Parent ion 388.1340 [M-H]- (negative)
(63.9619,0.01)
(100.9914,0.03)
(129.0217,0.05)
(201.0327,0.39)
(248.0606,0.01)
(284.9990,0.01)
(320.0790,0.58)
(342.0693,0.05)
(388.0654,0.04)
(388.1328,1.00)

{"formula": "C19H23N3O4S", "smiles": "COc1cc(CNS(=O)(=O)C2CCCN(C(=O)c3ccccc3)C2)ccn1", "instrument": "Bruker timsTOF Pro 2", "collision_energy": "20 eV", "ccs": "212.8"}
